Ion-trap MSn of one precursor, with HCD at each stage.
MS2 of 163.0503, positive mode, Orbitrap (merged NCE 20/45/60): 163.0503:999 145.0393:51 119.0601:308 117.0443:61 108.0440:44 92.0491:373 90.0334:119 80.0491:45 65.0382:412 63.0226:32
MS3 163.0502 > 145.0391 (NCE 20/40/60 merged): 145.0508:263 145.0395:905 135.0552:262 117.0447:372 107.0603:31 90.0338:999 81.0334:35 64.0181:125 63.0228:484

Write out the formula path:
C8H7N2O2+ -(H2O)-> C8H5N2O+
In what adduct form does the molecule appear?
[M+H]+
Formula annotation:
C8H6N2O2
Which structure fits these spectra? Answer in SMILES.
O=C(O)c1ccc2cn[nH]c2c1
Compound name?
1H-Indazole-6-carboxylic acid
